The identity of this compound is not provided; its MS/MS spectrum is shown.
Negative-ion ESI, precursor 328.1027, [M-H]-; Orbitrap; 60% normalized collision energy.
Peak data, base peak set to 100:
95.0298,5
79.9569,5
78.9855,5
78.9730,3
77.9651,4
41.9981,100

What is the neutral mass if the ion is [M-H]-? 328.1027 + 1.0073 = 329.1100 Da.
Got 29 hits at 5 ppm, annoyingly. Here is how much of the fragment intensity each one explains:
C15H20FNO4S +0.8 ppm, 100%
C8H20FN7O2S2 -1.3 ppm, 96%
C12H21F2NO5S -2.7 ppm, 100%
C9H21FN5O3PS +4.0 ppm, 100%
C18H19NO3S +4.3 ppm, 96%
Explained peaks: C15H20FNO4S ties C12H21F2NO5S. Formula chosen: C15H20FNO4S (+0.8 ppm, RDBE 6).
Taking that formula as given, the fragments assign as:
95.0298 C6H4F-, loss of C9H15NO4S
79.9569 O3S-, loss of C15H19FNO
78.9855 CH3O2S-, loss of C14H16FNO2
77.9651 NO2S-, loss of C15H19FO2
41.9981 CNO-, loss of C14H19FO3S; cyanate
Record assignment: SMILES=Fc1cccc(CS(=O)(=O)NC(=O)CCC2CCCOC2)c1; formula=C15H20FNO4S
